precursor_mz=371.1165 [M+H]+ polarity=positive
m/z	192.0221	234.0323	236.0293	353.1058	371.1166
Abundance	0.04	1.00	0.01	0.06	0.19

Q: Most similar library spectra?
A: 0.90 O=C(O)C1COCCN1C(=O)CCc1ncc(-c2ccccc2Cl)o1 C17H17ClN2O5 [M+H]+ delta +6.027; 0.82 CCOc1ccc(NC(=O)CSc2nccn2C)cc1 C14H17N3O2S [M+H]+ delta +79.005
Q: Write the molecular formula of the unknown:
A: C20H19ClN2O3
Q: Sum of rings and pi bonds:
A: 12
Q: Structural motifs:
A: amide; methoxy; benzene ring; aryl chloride
Q: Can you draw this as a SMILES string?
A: COCc1ccc(NC(=O)CCc2ncc(-c3ccccc3Cl)o2)cc1
Q: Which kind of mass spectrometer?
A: Bruker timsTOF Pro 2
Q: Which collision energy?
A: 20 eV
Q: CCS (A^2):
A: 197.8
